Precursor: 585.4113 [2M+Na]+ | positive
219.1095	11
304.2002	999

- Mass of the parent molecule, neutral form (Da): 281.2103
- Elemental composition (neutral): C15H27N3O2
- Major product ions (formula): 304.2002 C15H27N3NaO2+
- Which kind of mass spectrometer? Bruker timsTOF Pro 2
- Which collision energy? 40 eV
- Collision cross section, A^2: 250.2
